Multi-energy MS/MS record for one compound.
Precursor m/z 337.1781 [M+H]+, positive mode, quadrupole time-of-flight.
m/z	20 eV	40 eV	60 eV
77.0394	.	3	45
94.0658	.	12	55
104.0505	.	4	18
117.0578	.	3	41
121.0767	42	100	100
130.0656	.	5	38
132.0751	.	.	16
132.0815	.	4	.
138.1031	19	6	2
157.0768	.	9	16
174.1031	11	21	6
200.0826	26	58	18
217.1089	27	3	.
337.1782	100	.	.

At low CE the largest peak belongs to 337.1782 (C18H21N6O+); by high CE, 121.0767 (C7H9N2+) is largest.
Q: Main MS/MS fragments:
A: 217.1089 C11H13N4O+; 200.0826 C11H10N3O+; 174.1031 C10H12N3+; 157.0768 C10H9N2+; 138.1031 C7H12N3+; 121.0767 C7H9N2+; 104.0505 C7H6N+; 94.0658 C6H8N+
Q: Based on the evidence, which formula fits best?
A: C18H20N6O
Q: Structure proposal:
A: c1(NC(=O)NC2CCc3[nH]ncc3C2)nn(-c2ccccc2)cc1C
